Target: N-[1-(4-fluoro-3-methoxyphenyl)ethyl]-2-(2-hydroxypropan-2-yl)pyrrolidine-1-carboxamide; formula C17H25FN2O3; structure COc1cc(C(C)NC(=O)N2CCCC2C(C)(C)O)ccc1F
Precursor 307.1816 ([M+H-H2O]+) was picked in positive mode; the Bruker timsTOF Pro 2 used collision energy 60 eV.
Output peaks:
>30%	84.081, 96.081, 97.089, 103.055, 109.046, 112.113, 138.048
5-30%	77.039, 95.086, 118.042, 121.046, 153.072
Ion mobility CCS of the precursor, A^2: 173.3
